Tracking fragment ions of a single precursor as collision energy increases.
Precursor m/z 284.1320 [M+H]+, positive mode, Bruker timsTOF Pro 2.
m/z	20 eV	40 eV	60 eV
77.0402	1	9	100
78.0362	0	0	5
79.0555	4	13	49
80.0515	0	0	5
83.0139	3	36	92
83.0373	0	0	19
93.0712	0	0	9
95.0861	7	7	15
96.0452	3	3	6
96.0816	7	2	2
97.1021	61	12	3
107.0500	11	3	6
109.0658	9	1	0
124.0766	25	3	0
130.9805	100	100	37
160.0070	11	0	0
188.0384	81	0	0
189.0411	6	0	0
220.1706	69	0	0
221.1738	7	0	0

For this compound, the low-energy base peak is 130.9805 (C4H3O3S+) and the high-energy base peak is 77.0402 (C6H5+).
fragments	188.0384 C7H10NO3S+, 160.0070 C5H6NO3S+, 130.9805 C4H3O3S+, 97.1021 C7H13+, 95.0861 C7H11+, 79.0555 C6H7+, 77.0402 C6H5+
formula	C14H21NO3S
smiles	C=CCN(CC1CCCCC1)S(=O)(=O)c1ccco1
